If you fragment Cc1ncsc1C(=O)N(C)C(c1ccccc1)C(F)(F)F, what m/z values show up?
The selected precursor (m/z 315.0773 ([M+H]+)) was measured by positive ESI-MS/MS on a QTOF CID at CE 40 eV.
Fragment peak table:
S (30-100%): 99.0144 / 159.0423 [C8H6F3+]. M (5-30%): 70.9954 / 109.0454 / 126.0015 [C5H4NOS+] / 127.0090 / 315.0771 [C14H14F3N2OS+].
Collision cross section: 166.6
